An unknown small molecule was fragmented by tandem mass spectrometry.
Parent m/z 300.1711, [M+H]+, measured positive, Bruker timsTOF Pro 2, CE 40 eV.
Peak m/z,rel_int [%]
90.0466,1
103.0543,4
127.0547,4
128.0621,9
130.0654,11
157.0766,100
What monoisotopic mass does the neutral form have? 299.1634. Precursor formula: C17H22N3O2+. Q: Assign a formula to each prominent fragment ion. 157.0766 C10H9N2+; 130.0654 C9H8N+; 128.0621 C10H8+; 127.0547 C10H7+; 103.0543 C8H7+. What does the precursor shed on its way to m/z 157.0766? C7H13NO2. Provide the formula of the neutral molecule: C17H21N3O2. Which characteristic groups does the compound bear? ester; methoxy; tertiary amine; benzene ring; piperidine; pyrazole. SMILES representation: COC(=O)C1CCCCN1Cc1ccc(-n2cccn2)cc1.
